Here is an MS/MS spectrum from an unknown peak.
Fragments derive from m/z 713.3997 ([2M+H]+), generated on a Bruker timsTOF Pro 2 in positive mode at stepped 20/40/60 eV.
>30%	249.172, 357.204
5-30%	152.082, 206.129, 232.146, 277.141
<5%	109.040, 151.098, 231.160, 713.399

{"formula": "C18H24N6O2", "smiles": "Cc1cn[nH]c1C(=O)N1CCN(C(=O)c2[nH]ncc2C)C2CCCCC21"}
